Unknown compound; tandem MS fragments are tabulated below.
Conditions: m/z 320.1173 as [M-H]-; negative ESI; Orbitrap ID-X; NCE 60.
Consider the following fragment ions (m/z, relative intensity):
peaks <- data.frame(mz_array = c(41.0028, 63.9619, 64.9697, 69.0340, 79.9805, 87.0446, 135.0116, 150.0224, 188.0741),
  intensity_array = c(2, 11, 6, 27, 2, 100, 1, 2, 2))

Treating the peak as [M-H]- leaves a neutral of 320.1173 + 1.0073 = 321.1246 Da.
Elemental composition C13H23NO6S (-0.1 ppm, RDBE 3), picked from 21 formulas within 5 ppm.
Sub-formulas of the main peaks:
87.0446 C4H7O2-, loss of C9H15NO4S
69.0340 C4H5O-, loss of C9H17NO5S
64.9697 HO2S-, loss of C13H21NO4
63.9619 O2S-, loss of C13H22NO4
Explained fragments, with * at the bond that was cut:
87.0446 *C(C)(C)C(=O)O
69.0340 *C1CCOC1
Annotation: CC(C)(C(=O)O)C1(O)CCN(S(=O)(=O)C2CCOC2)CC1, C13H23NO6S
